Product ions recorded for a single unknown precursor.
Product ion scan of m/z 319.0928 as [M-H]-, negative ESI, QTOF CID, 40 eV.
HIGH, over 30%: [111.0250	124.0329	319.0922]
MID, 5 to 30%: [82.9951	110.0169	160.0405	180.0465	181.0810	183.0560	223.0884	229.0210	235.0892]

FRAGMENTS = 235.0892 C12H12FN2O2-; 223.0884 C11H12FN2O2-; 181.0810 C9H13N2S-; 180.0465 C9H7FNO2-; 124.0329 C7H5FO-; 111.0250 C6H4FO-; 110.0169 C6H3FO-; 82.9951 C4H3S-
FORMULA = C16H17FN2O2S
RDBE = 9
GROUPS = amide, phenol, tertiary amine, benzene ring, piperazine, thiophene, aryl fluoride
SMILES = O=C(c1c(O)cccc1F)N1CCN(Cc2cccs2)CC1
